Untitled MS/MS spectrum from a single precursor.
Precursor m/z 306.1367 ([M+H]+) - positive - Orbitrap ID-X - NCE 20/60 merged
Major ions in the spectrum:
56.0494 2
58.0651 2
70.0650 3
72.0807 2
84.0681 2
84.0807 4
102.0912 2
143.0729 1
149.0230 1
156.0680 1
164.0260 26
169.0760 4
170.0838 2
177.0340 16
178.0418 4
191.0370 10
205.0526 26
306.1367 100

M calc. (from [M+H]+): 306.1367 - 1.0073 = 305.1294 Da
Formula: C16H20ClN3O, -0.2 ppm, RDBE 8 (one of 13 candidates at 5 ppm).
So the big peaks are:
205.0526 C11H10ClN2+, loss of C5H11NO
191.0370 C10H8ClN2+, loss of C6H13NO
169.0760 C11H9N2+, loss of C5H12ClNO
164.0260 C9H7ClN+, loss of C7H14N2O
84.0807 C5H10N+, loss of C11H11ClN2O
70.0650 C4H8N+, loss of C12H13ClN2O
Output: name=3-[4-(7-chloro-4-quinolinyl)-1-piperazinyl]-1-propanol; formula=C16H20ClN3O; smiles=OCCCN1CCN(c2ccnc3cc(Cl)ccc23)CC1
